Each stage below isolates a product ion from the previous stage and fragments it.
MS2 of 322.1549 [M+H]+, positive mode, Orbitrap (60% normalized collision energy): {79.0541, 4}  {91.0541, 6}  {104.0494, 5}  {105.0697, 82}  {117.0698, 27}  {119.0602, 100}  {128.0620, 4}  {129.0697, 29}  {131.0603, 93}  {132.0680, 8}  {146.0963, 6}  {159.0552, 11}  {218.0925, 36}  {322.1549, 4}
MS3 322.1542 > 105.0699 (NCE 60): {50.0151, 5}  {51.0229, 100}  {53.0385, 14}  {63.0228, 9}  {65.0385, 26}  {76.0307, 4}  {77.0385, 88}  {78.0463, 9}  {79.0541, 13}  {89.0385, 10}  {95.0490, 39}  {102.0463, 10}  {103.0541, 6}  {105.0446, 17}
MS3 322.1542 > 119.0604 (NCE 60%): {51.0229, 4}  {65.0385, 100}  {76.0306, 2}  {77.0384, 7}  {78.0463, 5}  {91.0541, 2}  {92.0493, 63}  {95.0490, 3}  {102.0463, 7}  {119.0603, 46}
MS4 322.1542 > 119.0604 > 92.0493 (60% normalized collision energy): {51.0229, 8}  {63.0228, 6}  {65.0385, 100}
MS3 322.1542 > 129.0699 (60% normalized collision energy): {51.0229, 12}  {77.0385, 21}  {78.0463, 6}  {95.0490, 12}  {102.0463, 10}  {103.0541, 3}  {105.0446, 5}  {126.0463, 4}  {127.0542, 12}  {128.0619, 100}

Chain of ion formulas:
C19H20N3O2+ -(C11H11N3O2)-> C8H9+
C19H20N3O2+ -(C12H13NO2)-> C7H7N2+ -(CHN)-> C6H6N+
C19H20N3O2+ -(C9H11N3O2)-> C10H9+
{"formula": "C19H19N3O2", "smiles": "O=C(Cn1cnc2ccccc21)NCC1Cc2ccccc2CO1"}
